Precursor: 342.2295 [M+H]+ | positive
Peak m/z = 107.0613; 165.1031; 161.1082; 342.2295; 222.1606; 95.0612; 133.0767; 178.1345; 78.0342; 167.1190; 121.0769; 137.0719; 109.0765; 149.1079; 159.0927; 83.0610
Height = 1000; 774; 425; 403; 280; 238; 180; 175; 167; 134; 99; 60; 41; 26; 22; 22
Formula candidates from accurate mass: C19H27N5O (+1.9 ppm), C18H32ClN3O (-3.4 ppm), C13H32ClN5O3 (+8.4 ppm), C19H32FNOS (+9.8 ppm); 18 CHNOPSFCl formulas within 10 ppm
From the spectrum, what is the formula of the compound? C19H27N5O
Major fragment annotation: 222.1606 C12H20N3O+; 178.1345 C10H16N3+; 165.1031 C9H13N2O+; 161.1082 C10H13N2+; 133.0767 C8H9N2+; 107.0613 C6H7N2+; 95.0612 C5H7N2+; 78.0342 C5H4N+
What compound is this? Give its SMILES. Cn1cc(C2OCCCC2NC2CCN(c3ccccn3)CC2)cn1
Instrument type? Bruker timsTOF Pro 2
CE: 20/40/60 eV combined
Collision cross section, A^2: 176.2
